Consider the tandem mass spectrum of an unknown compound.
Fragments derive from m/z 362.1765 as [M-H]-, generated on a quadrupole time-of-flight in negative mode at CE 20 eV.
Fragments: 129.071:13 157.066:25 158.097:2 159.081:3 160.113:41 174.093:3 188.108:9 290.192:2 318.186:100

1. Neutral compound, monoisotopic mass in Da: 363.1834
2. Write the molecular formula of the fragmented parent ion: C23H24NO3-
3. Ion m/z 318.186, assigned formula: C22H24NO-
4. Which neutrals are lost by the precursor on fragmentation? CO2 (carbon dioxide) to 318.186
5. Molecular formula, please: C23H25NO3
6. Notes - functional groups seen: carboxylic acid; amide; benzene ring; piperidine
7. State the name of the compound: 1-[2-(2-methylphenyl)cyclopropanecarbonyl]-4-phenylpiperidine-4-carboxylic acid
8. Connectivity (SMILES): Cc1ccccc1C1CC1C(=O)N1CCC(C(=O)O)(c2ccccc2)CC1
